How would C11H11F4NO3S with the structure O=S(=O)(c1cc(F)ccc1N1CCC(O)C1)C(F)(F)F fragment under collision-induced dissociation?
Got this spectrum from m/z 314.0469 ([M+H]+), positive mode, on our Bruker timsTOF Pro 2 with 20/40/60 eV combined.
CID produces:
MZ = np.array([95.0295,109.0449,110.0523,115.0544,122.0406,124.0562,135.0514,136.0566,142.0659,153.0594,162.0721,163.0793,296.0368,314.0476])
relInt = np.array([12.1,4.1,2.4,3.1,31.7,24.3,8.0,14.6,2.2,2.8,62.8,32.7,51.1,100.0])
label = ["C6H4F+","C7H6F+","","","C7H5FN+","C7H7FN+","","","","","","C10H10FN+","C11H10F4NO2S+","C11H12F4NO3S+"]
Ion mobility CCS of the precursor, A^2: 154.8
